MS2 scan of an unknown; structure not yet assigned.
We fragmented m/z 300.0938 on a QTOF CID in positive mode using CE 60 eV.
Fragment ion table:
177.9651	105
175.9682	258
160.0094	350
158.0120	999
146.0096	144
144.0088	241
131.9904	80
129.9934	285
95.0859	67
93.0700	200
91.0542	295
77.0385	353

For [M+H]+ the neutral molecule weighs 300.0938 - 1.0073 = 299.0865.
Accurate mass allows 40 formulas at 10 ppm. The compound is C13H18ClN3OS (+2.0 ppm, 6 rings plus double bonds).
Consistent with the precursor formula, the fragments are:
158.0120 C5H5ClN3O+, loss of C8H14S
129.9934 C4H3ClN2O+, loss of C9H16NS
95.0859 C7H11+, loss of C6H8ClN3OS
93.0700 C7H9+, loss of C6H10ClN3OS
91.0542 C7H7+, loss of C6H12ClN3OS
These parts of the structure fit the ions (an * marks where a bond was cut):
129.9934 *c1cn[nH]c(=O)c1Cl
95.0859 *CC1(*)CCCCC1
93.0700 *CC1(*)CCCCC1
Our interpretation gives 4-chloro-5-{1-thia-4-azaspiro[5.5]undecan-4-yl}-2,3-dihydropyridazin-3-one (C13H18ClN3OS): O=c1[nH]ncc(N2CCSC3(CCCCC3)C2)c1Cl
